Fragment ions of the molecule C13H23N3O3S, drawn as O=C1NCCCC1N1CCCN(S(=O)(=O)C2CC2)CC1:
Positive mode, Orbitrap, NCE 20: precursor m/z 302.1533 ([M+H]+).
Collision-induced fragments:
BEGIN PEAKS
    Masse 62.0184, Int. 4 [C2H6S+]
    Masse 70.0650, Int. 5 [C4H8N+]
    Masse 205.1005, Int. 25 [C8H17N2O2S+]
    Masse 302.1532, Int. 100 [C13H24N3O3S+]
END PEAKS
